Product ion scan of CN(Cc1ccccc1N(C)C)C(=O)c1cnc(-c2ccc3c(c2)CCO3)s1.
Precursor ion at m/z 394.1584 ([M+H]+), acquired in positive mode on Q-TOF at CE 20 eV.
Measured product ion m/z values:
- MAJOR (over 30%): 134.097
- MODERATE (5 to 30%): 394.159; 230.027
